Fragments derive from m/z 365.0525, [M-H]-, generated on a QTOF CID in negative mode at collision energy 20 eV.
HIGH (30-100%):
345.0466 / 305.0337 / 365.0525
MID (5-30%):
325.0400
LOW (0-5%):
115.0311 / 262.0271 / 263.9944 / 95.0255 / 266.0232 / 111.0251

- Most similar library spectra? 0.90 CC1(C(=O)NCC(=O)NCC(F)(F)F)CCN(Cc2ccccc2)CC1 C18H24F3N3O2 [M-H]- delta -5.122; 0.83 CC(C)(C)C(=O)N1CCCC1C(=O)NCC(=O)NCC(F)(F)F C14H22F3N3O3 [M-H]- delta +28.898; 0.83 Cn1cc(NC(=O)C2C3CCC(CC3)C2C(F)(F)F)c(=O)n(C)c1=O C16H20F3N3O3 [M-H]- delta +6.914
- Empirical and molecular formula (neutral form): C14H14ClF3N2O4
- Identify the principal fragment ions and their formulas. 345.0466 C14H12ClF2N2O4-, 325.0400 C14H11ClFN2O4-, 305.0337 C14H10ClN2O4-, 262.0271 C13H9ClNO3-, 115.0311 C4H4FN2O-
- Which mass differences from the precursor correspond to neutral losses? FH (hydrogen fluoride) to 345.0466
- Compound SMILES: O=C(CNC(=O)c1cc(Cl)c2c(c1)OCCCO2)NCC(F)(F)F
